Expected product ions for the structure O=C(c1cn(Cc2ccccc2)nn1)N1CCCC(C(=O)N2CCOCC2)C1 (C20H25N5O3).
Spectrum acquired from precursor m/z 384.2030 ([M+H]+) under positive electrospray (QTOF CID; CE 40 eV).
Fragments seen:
88.0754 0.05
91.0541 1.00
112.0757 0.04
114.0550 0.05
152.0709 0.09
158.0605 0.13
160.0759 0.11
186.0669 0.11
211.1448 0.04
239.1389 0.05
241.1337 0.04
269.1299 0.07
CCS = 196.9
